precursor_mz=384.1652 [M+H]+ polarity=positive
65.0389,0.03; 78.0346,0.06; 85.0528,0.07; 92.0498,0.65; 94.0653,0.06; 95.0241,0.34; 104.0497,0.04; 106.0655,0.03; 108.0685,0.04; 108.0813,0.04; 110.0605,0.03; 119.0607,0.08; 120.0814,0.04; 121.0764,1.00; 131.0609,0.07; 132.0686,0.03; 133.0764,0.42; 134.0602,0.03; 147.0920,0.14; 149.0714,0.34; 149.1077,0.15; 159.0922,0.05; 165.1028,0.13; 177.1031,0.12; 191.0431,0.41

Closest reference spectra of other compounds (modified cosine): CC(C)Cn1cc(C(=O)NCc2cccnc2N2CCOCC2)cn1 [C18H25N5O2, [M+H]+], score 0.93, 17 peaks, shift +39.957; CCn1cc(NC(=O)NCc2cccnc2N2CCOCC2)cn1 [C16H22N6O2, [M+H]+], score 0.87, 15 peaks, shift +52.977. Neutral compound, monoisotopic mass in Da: 383.1569. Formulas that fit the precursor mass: C16H25ClF3N3O2 (-2.1 ppm), C17H20F3N5O2 (+2.6 ppm), C15H28F2N3O2PS (-7.5 ppm); 85 CHNOPSFCl formulas within 10 ppm. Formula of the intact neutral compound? C17H20F3N5O2. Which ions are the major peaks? 191.0431 C7H6F3N2O+; 149.1077 C9H13N2+; 149.0714 C8H9N2O+; 147.0920 C9H11N2+; 133.0764 C8H9N2+; 121.0764 C7H9N2+; 95.0241 C4H3N2O+; 92.0498 C6H6N+. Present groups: amide, pyridine, morpholine, pyrazole, trifluoromethyl. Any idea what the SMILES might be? n1(CCC(F)(F)F)cc(C(=O)NCc2cccnc2N2CCOCC2)cn1. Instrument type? Bruker timsTOF Pro 2. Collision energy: 60 eV. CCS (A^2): 192.6.
